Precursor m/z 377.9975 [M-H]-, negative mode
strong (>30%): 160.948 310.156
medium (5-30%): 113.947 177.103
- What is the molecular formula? C13H9N5O5S2
- What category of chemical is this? Aryl thioethers
- Compound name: BI-78D3
- Suggested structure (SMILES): c1(Sc2ncc([N+](=O)[O-])s2)n[nH]c(=O)n1-c1ccc2c(c1)OCCO2
- Which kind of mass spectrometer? Orbitrap ID-X
- Which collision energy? NCE 15/20/60 merged
